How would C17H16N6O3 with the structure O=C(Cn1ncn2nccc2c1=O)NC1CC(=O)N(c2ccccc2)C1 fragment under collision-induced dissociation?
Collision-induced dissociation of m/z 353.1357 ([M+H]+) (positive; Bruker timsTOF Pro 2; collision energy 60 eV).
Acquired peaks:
77.039 ... 368
92.050 ... 119
95.024 ... 667
104.050 ... 805
105.070 ... 120
115.056 ... 203
117.058 ... 741
130.066 ... 212
132.081 ... 1000
149.048 ... 145
160.076 ... 824
202.111 ... 124
